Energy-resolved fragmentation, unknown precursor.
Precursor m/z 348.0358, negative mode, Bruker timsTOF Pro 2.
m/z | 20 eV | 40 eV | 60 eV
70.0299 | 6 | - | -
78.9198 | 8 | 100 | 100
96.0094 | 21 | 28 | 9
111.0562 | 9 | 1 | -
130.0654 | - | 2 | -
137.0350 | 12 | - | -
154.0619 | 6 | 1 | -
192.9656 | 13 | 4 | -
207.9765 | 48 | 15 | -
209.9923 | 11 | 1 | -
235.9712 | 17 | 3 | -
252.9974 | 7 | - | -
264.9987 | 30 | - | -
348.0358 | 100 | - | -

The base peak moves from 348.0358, C15H15BrN3O2-, at the lowest energy to 78.9198, Br-, at the highest.
adduct	[M-H]-
formula	C15H16BrN3O2
smiles	Cc1cc(CNC(=O)NC2CCc3c(Br)cccc32)on1
name	1-(4-bromo-2,3-dihydro-1H-inden-1-yl)-3-[(3-methyl-1,2-oxazol-5-yl)methyl]urea
